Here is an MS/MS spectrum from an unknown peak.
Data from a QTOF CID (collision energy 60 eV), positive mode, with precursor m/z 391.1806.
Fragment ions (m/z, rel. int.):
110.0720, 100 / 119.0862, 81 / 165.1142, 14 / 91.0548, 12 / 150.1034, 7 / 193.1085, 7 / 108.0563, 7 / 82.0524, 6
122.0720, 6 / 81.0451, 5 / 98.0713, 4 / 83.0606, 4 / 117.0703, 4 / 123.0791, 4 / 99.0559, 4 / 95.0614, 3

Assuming [M+H]+, subtracting the adduct gives 391.1806 - 1.0073 = 390.1733 Da for the neutral.
Formula: C19H26N4O3S, +2.0 ppm, RDBE 9 (one of 105 candidates at 10 ppm).
Product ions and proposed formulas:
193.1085 C9H13N4O+, loss of C10H14O2S
165.1142 C8H13N4+, loss of C11H14O3S
150.1034 C8H12N3+, loss of C11H15NO3S
119.0862 C9H11+, loss of C10H16N4O3S
110.0720 C5H8N3+, loss of C14H19NO3S
108.0563 C5H6N3+, loss of C14H21NO3S
91.0548 C7H7+, loss of C12H20N4O3S; benzyl/tropylium
Formula C19H26N4O3S - structure Cc1cc(C)cc(CN(C2CCCN(c3ccnn3C)C2=O)S(C)(=O)=O)c1.
